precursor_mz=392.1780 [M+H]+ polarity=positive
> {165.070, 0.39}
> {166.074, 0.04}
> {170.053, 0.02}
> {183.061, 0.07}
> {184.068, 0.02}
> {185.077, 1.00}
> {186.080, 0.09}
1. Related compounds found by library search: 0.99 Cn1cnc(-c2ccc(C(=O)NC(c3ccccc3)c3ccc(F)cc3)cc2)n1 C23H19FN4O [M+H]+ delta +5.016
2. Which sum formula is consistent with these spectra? C23H22FN3O2
3. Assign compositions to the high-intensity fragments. 185.077 C13H10F+; 183.061 C13H8F+; 165.070 C13H9+
4. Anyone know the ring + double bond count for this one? 14
5. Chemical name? N-[(4-fluorophenyl)(phenyl)methyl]-4-(morpholin-4-yl)pyridine-2-carboxamide
6. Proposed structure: O=C(NC(c1ccccc1)c1ccc(F)cc1)c1cc(N2CCOCC2)ccn1
7. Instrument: Bruker timsTOF Pro 2
8. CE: 40 eV
9. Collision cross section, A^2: 202.9
